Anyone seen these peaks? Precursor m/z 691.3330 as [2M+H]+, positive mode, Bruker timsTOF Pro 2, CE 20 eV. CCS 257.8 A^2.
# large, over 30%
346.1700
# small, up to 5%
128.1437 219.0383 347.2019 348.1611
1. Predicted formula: C17H23N5OS
2. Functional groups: alcohol, thiophene
3. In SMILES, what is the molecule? CC(C)(C)CN(CCCO)c1ccc2nnc(-c3ccsc3)n2n1
